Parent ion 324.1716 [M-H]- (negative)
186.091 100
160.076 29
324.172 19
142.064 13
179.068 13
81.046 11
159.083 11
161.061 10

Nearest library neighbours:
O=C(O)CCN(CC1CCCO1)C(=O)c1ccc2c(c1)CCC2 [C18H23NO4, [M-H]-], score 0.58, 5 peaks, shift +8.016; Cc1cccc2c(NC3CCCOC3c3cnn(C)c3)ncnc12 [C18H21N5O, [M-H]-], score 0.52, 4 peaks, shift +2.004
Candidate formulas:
C19H23N3O2 (-0.5 ppm), C14H24ClN7 (+2.2 ppm), C12H28N3O5P (+6.8 ppm), C13H25F2N3O4 (-7.5 ppm), C11H24FN5O5 (+8.4 ppm); 27 CHNOPSFCl formulas within 10 ppm
What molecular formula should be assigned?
C19H23N3O2
What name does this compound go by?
N-[2-(1-methyl-1H-imidazol-5-yl)oxan-4-yl]-2,3-dihydro-1H-indene-5-carboxamide
What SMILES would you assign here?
Cn1cncc1C1CC(NC(=O)c2ccc3c(c2)CCC3)CCO1
Instrument:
Bruker timsTOF Pro 2
Which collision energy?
40 eV
CCS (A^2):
188.2
